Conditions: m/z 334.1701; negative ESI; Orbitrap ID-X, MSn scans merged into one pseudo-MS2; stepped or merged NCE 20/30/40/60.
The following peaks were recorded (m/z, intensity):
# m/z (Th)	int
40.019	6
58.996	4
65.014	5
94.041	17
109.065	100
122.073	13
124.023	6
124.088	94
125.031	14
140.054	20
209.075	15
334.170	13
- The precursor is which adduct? [M-H]-
- Which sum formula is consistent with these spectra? C16H25N5OS
- Please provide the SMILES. CCc1cc(NC(=O)NC(C)c2nc(C(C)(C)C)cs2)n(C)n1
